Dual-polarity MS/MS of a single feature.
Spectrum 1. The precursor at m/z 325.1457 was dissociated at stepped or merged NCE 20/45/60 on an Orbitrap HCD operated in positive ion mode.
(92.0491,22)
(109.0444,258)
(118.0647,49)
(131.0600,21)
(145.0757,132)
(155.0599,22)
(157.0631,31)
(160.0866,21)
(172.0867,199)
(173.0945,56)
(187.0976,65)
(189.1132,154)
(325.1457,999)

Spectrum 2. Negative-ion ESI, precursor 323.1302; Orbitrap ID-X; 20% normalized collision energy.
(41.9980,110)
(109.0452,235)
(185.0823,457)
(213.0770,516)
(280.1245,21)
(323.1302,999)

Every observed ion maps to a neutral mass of 324.1384 from 325.1457 as [M+H]+; 324.1375 from 323.1302 as [M-H]-.
Q: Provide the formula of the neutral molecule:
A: C18H17FN4O
Q: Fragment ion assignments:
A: from the [M-H]- precursor, 213.0770 C11H9N4O-, 185.0823 C10H9N4-, 109.0452 C7H6F-, 41.9980 CNO-
Q: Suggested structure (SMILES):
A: Cn1nccc1-c1cncc(CNC(=O)Cc2ccc(F)cc2)c1
